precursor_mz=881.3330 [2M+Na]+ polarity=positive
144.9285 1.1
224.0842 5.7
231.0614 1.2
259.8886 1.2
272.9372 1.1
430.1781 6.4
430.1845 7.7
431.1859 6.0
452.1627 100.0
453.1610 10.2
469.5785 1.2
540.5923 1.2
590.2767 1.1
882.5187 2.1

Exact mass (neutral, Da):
429.1722
Elemental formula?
C22H27N3O4S
Any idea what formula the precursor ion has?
C44H54N6NaO8S2+
Identify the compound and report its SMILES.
COc1cc(C)c(C(C)C)cc1S(=O)(=O)Nc1c(C)n(C)n(-c2ccccc2)c1=O
MS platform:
Bruker timsTOF Pro 2
Collision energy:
20/40/60 eV combined
Collision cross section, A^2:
280.5
